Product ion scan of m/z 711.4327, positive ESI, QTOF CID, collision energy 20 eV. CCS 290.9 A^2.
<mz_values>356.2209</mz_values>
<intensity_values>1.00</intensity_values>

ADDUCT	[2M+H]+
FORMULA	C18H25N7O
